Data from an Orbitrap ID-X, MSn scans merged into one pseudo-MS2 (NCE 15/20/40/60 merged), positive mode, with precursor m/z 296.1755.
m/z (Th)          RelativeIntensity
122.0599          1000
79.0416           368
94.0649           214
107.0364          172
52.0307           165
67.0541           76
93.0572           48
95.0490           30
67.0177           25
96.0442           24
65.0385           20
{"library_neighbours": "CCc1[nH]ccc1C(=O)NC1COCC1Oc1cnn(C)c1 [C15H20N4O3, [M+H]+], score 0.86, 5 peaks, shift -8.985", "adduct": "[M+H]+", "candidate_formulas": "C18H21N3O (-0.8 ppm), C10H25N5O3S (+1.4 ppm), C10H23ClFN7 (-1.8 ppm), C13H21F4N3 (+3.6 ppm), C11H18FN9 (+4.4 ppm); 7 CHNOPSFCl formulas within 5 ppm", "formula": "C18H21N3O", "rdbe": "10", "smiles": "c1cccc2c1N(C1CC1)CCN2C(=O)c1cc[nH]c1CC"}
